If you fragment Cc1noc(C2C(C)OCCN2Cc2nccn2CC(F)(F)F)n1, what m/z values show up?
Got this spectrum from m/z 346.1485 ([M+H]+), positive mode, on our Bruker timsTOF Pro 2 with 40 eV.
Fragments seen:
m/z	intensidade (%)	atribuição
69.046	2.4	C3H5N2+
84.045	2.5	C4H6NO+
98.060	3.1	C5H8NO+
99.068	9.9
112.076	100.0	C6H10NO+
151.049	2.3	C5H6F3N2+
155.082	4.4	C7H11N2O2+
163.048	45.0	C6H6F3N2+
165.064	14.7	C6H8F3N2+
196.109	11.9	C9H14N3O2+
262.117	3.0	C11H15F3N3O+
Collision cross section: 170.7
